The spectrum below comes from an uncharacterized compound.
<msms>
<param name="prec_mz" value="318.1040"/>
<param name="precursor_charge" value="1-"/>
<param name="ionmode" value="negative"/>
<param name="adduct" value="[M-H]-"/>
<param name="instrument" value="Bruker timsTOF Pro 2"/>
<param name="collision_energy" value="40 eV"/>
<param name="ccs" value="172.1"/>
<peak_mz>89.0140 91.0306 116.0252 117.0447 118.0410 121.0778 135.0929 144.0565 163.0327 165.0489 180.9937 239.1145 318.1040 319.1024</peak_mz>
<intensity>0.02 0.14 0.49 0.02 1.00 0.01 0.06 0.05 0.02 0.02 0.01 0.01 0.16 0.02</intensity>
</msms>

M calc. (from [M-H]-): 318.1040 + 1.0073 = 319.1113 Da
Searched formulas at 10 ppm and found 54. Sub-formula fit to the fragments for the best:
C11H18FN5O3S -0.5 ppm, 99%
C14H17N5O2S +3.1 ppm, 98%
C12H19FN3O4P +4.9 ppm, 99%
Tie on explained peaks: C14H17N5O2S vs C11H18FN5O3S. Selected C14H17N5O2S at +3.1 ppm, RDBE 9.
Breaking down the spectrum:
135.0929 C8H11N2-, loss of C6H5N3O2S
118.0410 C6H4N3-, loss of C8H12N2O2S
116.0252 C6H2N3-, loss of C8H14N2O2S
91.0306 C5H3N2-, loss of C9H13N3O2S
Rough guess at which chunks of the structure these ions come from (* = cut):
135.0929 *c1c(CC)nn(C)c1CC
118.0410 *Nc1cc(C#N)ccn1
116.0252 *Nc1cc(C#N)ccn1
91.0306 *Nc1cc(*)ccn1
Everything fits CCc1nn(C)c(CC)c1S(=O)(=O)Nc1cc(C#N)ccn1, a C14H17N5O2S molecule.
